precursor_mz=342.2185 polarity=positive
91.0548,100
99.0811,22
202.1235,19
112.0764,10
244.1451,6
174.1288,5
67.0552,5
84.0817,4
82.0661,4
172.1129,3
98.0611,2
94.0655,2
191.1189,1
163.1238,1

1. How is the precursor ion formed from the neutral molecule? [M+H]+
2. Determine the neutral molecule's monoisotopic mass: 341.2103
3. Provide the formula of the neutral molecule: C20H27N3O2
4. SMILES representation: COC1(c2noc(C3CCN(Cc4ccccc4)CC3)n2)CCCC1
5. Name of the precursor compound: 1-benzyl-4-[3-(1-methoxycyclopentyl)-1,2,4-oxadiazol-5-yl]piperidine
6. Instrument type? Bruker timsTOF Pro 2
7. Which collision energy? 40 eV
8. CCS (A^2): 178.8
